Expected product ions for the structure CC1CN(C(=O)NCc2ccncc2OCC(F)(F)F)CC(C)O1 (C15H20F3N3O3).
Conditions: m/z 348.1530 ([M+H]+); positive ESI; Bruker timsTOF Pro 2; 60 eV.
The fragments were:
Tall:
95.037	122.048 [C6H6N2O+]	122.061	233.054 [C9H8F3N2O2+]
Medium:
93.058 [C6H7N+]	94.029	98.097 [C6H12N+]	121.040	176.032 [C7H5F3NO+]	178.048 [C7H7F3NO+]	191.056 [C8H8F3NO+]
Short:
92.050	108.045	108.069	150.043 [C7H6N2O2+]	205.059 [C8H8F3N2O+]
